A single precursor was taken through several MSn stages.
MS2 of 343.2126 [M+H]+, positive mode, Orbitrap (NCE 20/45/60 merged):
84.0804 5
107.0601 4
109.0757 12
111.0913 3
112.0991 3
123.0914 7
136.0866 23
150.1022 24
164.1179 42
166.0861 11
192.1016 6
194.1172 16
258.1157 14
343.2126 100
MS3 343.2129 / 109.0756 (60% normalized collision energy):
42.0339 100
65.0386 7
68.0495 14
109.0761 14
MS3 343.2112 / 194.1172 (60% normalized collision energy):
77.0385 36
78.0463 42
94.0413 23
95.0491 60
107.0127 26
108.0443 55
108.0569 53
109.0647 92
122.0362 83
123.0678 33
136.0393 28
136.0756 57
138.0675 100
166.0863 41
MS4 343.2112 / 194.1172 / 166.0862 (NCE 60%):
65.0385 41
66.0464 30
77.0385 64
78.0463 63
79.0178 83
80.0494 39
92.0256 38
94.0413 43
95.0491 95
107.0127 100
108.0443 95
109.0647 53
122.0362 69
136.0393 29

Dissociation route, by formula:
C19H27N4O2+, minus C13H18N2O2 gives C6H9N2+
C19H27N4O2+, minus C8H11N3 gives C11H16NO2+, minus C2H4 gives C9H12NO2+
Q: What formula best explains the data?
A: C19H26N4O2
Q: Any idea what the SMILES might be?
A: c1c(C)nc(C)nc1N1CCCN(c2cc(OC)cc(OC)c2)CC1
